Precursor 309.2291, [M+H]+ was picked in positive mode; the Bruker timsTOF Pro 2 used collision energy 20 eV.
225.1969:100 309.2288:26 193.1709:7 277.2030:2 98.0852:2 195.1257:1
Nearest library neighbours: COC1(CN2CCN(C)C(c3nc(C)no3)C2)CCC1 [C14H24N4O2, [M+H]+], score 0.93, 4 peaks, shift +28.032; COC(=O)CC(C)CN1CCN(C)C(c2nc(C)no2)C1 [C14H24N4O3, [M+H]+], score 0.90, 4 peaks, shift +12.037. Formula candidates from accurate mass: C16H28N4O2 (+1.9 ppm), C15H33ClN2O2 (-4.0 ppm), C15H32O6 (+6.3 ppm), C13H32N4O2S (-9.0 ppm), C11H26F2N8 (-9.8 ppm); 11 CHNOPSFCl formulas within 10 ppm. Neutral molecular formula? C16H28N4O2. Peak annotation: 225.1969 C13H25N2O+; 193.1709 C12H21N2+. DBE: 5. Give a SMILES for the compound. N1(CC(OC)C2CCCC2)CCN(C)C(c2nc(C)no2)C1.
